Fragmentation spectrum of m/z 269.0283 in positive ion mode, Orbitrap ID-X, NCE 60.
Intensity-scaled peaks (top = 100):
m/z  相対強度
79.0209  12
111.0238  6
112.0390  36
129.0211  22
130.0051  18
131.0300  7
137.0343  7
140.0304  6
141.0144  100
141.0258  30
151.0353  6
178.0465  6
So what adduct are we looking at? [M+H]+
Best-fit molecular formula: C12H7ClF2N2O
Give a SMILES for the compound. O=C(Nc1ccc(Cl)nc1)c1ccc(F)c(F)c1
